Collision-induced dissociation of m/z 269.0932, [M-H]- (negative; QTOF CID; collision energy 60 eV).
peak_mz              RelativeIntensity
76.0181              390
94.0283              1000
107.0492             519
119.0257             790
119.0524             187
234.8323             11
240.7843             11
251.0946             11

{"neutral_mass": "270.1004", "formula": "C15H14N2O3", "groups": "amide; phenol; benzene ring; pyridine", "smiles": "O=C(NC1COc2ccccc2C1)c1ccc(O)nc1"}
